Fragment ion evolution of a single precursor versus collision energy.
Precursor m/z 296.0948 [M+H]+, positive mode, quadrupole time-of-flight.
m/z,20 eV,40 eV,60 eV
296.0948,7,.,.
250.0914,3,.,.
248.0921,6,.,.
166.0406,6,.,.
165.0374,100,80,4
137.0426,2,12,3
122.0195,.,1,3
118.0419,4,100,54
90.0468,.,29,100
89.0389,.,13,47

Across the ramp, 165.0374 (C9H9OS+) is the base peak at the low end and 90.0468 (C7H6+) at the high end.
Which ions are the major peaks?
165.0374 C9H9OS+; 137.0426 C8H9S+; 118.0419 C8H6O+; 90.0468 C7H6+; 89.0389 C7H5+
Identify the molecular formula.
C14H17NO4S
Canonical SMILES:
CSCc1ccc(C(=O)N2CCOC(C(=O)O)C2)cc1
